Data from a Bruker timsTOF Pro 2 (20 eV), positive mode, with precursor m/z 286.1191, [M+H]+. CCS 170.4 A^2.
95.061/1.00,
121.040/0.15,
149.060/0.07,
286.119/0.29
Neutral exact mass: 285.1113
Candidate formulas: C15H15N3O3 (+1.7 ppm), C10H15F4N3O2 (+6.3 ppm), C15H15F4N (-7.9 ppm); 28 CHNOPSFCl formulas within 10 ppm
Anyone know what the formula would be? C15H15N3O3
Formula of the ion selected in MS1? C15H16N3O3+
Identified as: 3-[(2,3-dihydro-1,4-benzodioxin-6-yl)methyl]-1-(pyridin-4-yl)urea
Resolved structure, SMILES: O=C(NCc1ccc2c(c1)OCCO2)Nc1ccncc1
